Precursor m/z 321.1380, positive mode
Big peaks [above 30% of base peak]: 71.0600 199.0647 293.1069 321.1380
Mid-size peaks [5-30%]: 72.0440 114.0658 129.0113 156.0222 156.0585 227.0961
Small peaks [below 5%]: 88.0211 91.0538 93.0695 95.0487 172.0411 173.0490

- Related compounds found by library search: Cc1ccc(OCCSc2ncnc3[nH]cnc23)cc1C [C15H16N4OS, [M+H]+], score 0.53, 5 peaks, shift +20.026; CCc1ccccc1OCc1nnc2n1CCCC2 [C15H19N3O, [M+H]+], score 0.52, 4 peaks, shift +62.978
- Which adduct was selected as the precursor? [M+H]+
- So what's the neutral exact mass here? 320.1307
- Formula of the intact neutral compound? C15H20N4O2S
- Assign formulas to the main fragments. 293.1069 C13H17N4O2S+; 199.0647 C7H11N4OS+; 156.0585 C6H10N3S+
- Functional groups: thioether, benzene ring
- Suggested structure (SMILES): CCOc1nc(SCCOc2ccccc2)nc(N(C)C)n1
- Instrument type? Orbitrap ID-X
- Collision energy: stepped or merged NCE 20/30/60
